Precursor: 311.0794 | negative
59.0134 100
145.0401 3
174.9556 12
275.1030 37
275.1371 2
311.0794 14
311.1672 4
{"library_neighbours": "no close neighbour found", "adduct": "[M+Cl]-", "neutral_mass": "276.1110", "candidate_formulas": "C10H20F3O3P (-0.8 ppm), C15H17FN2S (+1.3 ppm), C14H16N2O4 (-3.7 ppm); 11 CHNOPSFCl formulas within 5 ppm", "formula": "C14H16N2O4", "fragments": "275.1030 C14H15N2O4-; 145.0401 C8H5N2O-; 59.0134 C2H3O2-", "class": "1-benzopyrans", "smiles": "CC(=O)N(O)C1c2cc(C#N)ccc2OC(C)(C)C1O", "instrument": "Orbitrap ID-X", "collision_energy": "NCE 20"}
